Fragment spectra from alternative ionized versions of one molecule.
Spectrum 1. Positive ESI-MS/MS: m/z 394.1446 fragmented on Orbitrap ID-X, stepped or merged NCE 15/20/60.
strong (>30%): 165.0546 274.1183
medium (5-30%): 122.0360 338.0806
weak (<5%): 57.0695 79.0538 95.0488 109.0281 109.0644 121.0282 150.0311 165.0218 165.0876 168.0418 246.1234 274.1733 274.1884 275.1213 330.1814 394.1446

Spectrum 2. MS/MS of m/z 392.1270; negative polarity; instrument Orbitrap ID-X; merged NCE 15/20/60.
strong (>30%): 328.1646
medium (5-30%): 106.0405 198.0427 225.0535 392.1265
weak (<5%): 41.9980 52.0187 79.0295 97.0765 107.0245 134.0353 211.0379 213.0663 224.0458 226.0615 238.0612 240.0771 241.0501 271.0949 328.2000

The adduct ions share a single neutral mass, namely 393.1373 from 394.1446 as [M+H]+; 393.1343 from 392.1270 as [M-H]-.
FORMULA: C18H23N3O5S
FRAGMENTS: from the [M-H]- precursor, 328.1646 C18H22N3O3-, 240.0771 C13H10N3O2-, 226.0615 C12H8N3O2-
SMILES: COc1cccc(C(=O)Nc2c3c(nn2C(C)(C)C)CS(=O)(=O)C3)c1OC
